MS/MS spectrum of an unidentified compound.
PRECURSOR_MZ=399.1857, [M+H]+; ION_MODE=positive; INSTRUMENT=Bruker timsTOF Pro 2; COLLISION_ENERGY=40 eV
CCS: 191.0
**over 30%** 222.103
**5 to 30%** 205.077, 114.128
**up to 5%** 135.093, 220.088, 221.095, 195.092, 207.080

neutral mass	398.1776
precursor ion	C21H27N4O2S+
formula	C21H26N4O2S
smiles	CN(Cc1ccccc1NS(=O)(=O)c1c[nH]c2ncccc12)C1CCCCC1
